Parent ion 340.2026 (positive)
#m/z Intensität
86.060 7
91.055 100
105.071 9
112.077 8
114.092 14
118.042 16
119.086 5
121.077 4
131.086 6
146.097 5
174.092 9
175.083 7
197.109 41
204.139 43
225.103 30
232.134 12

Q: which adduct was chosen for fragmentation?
[M+H]+
Assigned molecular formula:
C20H25N3O2
Fingerprint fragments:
91.055 = benzyl/tropylium
Resolved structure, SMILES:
Cc1ccnc(NCc2ccc(C(=O)N3CC(C)OC(C)C3)cc2)c1
Annotated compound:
N-{[4-(2,6-dimethylmorpholine-4-carbonyl)phenyl]methyl}-4-methylpyridin-2-amine
Instrument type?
Bruker timsTOF Pro 2
Energy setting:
40 eV
Collision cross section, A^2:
193.5
